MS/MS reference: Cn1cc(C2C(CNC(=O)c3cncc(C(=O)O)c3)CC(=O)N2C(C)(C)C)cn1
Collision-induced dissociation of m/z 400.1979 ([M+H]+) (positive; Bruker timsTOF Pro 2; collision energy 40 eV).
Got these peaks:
121.077 [152] = C7H9N2+
133.077 [317] = C8H9N2+
135.093 [104] = C8H11N2+
149.072 [73] = C8H9N2O+
150.020 [126] = C7H4NO3+
161.072 [473] = C9H9N2O+
166.098 [224] = C8H12N3O+
178.098 [1000] = C9H12N3O+
Collision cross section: 200.7
